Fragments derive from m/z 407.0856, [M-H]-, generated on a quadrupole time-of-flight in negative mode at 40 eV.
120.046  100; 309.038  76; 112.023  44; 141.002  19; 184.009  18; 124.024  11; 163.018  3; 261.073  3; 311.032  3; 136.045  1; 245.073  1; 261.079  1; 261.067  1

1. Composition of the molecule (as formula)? C17H20N4O4S2
2. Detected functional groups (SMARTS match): amide; lactam; sulfonamide; benzene ring; piperazine; thiazole
3. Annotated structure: Cc1nc(CCNC(=O)c2cccc(S(=O)(=O)N3CCNC(=O)C3)c2)cs1
